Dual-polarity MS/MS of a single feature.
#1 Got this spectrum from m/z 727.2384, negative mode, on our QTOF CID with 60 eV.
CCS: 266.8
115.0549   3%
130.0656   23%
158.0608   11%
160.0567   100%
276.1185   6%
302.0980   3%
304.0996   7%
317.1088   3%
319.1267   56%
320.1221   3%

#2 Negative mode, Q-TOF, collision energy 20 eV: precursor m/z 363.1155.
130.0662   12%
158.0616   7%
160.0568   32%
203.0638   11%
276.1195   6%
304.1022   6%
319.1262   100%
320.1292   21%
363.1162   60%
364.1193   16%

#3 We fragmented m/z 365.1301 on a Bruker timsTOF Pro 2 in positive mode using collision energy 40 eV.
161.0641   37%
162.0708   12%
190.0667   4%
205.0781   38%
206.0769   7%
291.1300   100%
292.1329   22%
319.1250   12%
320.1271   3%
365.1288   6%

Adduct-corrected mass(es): 364.1228 from 727.2384 as [2M-H]-, 364.1228 from 363.1155 as [M-H]-, 364.1228 from 365.1301 as [M+H]+.
Q: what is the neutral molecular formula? C21H17FN2O3. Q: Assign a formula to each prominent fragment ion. from the [M-H]- precursor, 319.1262 C20H16FN2O-, 203.0638 C11H8FN2O-, 160.0568 C10H7FN-, 158.0616 C10H8NO-, 130.0662 C9H8N-. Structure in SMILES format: Cc1cc(C(=O)NC2(C(=O)O)Cc3ccccc3C2)c2ccc(F)cc2n1.
